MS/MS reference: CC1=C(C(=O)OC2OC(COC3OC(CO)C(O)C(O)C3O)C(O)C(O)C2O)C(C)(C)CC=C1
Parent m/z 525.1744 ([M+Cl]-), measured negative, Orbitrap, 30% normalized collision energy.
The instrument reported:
71.0138 4
89.0245 7
93.0348 3
101.0246 4
165.0921 100
179.0556 5
191.1075 12
297.1482 58
323.0975 7
359.0735 10
